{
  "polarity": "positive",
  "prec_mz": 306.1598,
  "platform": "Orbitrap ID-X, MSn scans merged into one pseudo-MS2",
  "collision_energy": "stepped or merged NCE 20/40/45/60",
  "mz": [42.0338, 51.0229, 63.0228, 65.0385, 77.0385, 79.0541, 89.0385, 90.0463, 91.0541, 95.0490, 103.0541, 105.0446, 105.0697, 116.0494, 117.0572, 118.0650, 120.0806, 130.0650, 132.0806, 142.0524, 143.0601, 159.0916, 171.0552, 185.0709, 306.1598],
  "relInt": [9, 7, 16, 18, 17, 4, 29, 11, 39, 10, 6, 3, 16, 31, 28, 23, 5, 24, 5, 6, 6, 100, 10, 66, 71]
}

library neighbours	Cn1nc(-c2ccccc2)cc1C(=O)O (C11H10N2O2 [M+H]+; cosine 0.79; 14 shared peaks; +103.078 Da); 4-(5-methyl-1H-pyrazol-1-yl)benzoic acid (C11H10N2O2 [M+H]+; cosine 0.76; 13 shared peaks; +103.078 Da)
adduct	[M+H]+
candidate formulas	C19H19N3O (-0.9 ppm), C11H23N5O3S (+1.2 ppm), C13H24ClF4N (-2.7 ppm); 10 CHNOPSFCl formulas within 5 ppm
formula	C19H19N3O
precursor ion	C19H20N3O+
fragments	185.0709 C11H9N2O+; 159.0916 C10H11N2+; 130.0650 C9H8N+; 118.0650 C8H8N+; 117.0572 C8H7N+; 116.0494 C8H6N+; 91.0541 C7H7+; 89.0385 C7H5+
smiles	Cc1ccc(C)c(NC(=O)c2cc(C)nn2-c2ccccc2)c1
